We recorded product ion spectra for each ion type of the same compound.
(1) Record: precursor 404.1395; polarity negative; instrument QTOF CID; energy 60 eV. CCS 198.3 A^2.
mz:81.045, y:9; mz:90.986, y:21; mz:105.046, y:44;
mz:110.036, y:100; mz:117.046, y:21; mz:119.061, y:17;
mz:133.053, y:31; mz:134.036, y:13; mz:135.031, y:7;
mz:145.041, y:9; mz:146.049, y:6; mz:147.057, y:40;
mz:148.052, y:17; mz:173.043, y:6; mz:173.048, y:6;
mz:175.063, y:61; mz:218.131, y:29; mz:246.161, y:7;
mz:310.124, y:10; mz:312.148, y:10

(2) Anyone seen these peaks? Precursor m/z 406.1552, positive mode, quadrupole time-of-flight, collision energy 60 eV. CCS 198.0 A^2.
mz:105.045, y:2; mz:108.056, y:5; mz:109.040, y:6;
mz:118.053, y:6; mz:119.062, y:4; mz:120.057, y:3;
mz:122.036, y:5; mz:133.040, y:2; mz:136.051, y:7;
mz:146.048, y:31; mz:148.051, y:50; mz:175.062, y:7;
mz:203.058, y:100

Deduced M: 405.1468 from 404.1395 as [M-H]-, 405.1479 from 406.1552 as [M+H]+.
FORMULA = C18H23N5O4S
FRAGMENTS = from the [M-H]- precursor, 218.131 C12H16N3O-; 175.063 C8H7N4O-; 147.057 C8H7N2O-; 133.053 C6H5N4-; 90.986 C2H3O2S-
SMILES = Cc1c(C(=O)N2CCS(=O)(=O)C3(CCCCC3)C2)cnn1-c1ccc(=O)[nH]n1
